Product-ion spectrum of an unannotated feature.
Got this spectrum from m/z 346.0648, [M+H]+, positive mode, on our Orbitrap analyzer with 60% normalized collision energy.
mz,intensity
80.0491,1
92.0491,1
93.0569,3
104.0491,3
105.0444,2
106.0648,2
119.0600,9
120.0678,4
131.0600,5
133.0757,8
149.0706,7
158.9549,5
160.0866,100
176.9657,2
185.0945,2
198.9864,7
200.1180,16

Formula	C15H16BrN5
Smiles	Cc1cc(C)c(C#N)c(N2CC(Cn3cc(Br)cn3)C2)n1
